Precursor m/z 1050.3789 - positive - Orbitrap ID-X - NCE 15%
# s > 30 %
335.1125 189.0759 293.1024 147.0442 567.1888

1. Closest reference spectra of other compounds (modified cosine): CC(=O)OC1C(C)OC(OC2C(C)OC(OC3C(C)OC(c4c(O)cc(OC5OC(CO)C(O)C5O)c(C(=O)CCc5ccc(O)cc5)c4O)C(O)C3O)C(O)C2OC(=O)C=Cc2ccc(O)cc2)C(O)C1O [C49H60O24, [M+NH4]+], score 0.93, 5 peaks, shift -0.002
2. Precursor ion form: [M+NH4]+
3. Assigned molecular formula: C49H60O24
4. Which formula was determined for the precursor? C49H64NO24+
5. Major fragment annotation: 189.0759 C8H13O5+; 147.0442 C9H7O2+
6. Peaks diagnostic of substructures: 147.0442 = coumaroyl acylium
7. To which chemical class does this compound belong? Phenylpropanoids and polyketides > Flavonoids > Flavonoid glycosides
8. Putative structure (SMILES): CC(=O)OC1C(OC2C(C)OC(Oc3cc(O)c(C4OCC(O)C(O)C4OC4OC(C)C(O)C(O)C4O)c(O)c3C(=O)CCc3ccc(O)cc3)C(OC(=O)C=Cc3ccc(O)cc3)C2O)OC(C)C(O)C1O
